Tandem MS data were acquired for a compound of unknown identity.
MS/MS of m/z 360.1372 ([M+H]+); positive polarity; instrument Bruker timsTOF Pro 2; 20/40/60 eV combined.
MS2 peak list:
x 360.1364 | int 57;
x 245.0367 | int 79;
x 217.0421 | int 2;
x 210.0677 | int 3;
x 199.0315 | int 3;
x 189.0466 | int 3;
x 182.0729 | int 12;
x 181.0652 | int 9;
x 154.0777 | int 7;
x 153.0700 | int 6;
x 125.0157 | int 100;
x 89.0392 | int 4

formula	C20H22ClNO3
smiles	c1cc(COc2cccc(C(=O)N(C)CC3CCOC3)c2)ccc1Cl
